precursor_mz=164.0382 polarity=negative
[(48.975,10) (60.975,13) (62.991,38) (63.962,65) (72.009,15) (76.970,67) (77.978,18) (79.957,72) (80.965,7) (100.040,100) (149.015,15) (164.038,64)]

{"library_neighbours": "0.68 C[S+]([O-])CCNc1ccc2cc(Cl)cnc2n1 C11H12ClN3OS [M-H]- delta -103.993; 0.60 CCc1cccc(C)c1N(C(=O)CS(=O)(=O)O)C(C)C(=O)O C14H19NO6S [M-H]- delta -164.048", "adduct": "[M-H]-", "formula": "C5H11NO3S", "smiles": "C[S+]([O-])CCC(N)C(=O)O", "reported_from": "Bombyx mori", "instrument": "Orbitrap ID-X", "collision_energy": "NCE 20%"}
